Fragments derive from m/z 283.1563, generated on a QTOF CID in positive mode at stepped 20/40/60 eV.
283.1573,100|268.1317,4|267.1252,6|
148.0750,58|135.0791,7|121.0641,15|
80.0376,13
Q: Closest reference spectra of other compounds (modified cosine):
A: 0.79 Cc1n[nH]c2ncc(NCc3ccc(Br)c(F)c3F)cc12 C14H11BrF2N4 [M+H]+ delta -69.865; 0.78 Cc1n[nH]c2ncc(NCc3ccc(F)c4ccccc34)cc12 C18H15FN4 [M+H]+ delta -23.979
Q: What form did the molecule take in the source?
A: [M+H]+
Q: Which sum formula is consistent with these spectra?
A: C16H18N4O
Q: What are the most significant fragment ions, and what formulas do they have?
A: 268.1317 C15H16N4O+; 267.1252 C15H15N4O+; 148.0750 C9H10NO+; 135.0791 C9H11O+; 121.0641 C8H9O+
Q: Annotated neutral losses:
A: CH3 (a methyl radical) to 268.1317
Q: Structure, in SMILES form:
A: COc1cc(CNc2ccc3nc(C)nn3c2)ccc1C
Q: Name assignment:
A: N-[(3-methoxy-4-methylphenyl)methyl]-2-methyl-[1,2,4]triazolo[1,5-a]pyridin-6-amine
